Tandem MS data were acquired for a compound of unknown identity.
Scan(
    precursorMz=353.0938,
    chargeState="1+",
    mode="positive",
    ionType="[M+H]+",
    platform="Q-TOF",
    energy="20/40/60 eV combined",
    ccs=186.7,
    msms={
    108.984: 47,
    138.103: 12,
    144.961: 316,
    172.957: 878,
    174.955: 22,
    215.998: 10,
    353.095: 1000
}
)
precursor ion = C16H19Cl2N4O+
fragments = 172.957 C7H3Cl2O+, 144.961 C6H3Cl2+, 108.984 C6H2Cl+
formula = C16H18Cl2N4O
smiles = CC(C)Cc1nnc2n1CCN(C(=O)c1ccc(Cl)c(Cl)c1)C2
name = 7-(3,4-dichlorobenzoyl)-3-(2-methylpropyl)-5H,6H,7H,8H-[1,2,4]triazolo[4,3-a]pyrazine
